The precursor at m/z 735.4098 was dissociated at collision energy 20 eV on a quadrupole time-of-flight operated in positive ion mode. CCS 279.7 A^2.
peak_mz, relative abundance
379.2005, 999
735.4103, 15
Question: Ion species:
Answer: [2M+Na]+
Question: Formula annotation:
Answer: C21H28N2O3
